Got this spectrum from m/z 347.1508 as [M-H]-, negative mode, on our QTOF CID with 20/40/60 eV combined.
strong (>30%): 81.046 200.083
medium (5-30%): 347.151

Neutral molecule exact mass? 348.1586. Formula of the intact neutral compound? C20H20N4O2. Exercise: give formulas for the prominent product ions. 200.083 C11H10N3O-, 81.046 C4H5N2-. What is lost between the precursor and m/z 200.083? C9H9NO. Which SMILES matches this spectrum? Cc1ncc(C(=O)NCCc2cccc(C(N)=O)c2)n1-c1ccccc1. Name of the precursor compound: N-[2-(3-carbamoylphenyl)ethyl]-2-methyl-1-phenyl-1H-imidazole-5-carboxamide.
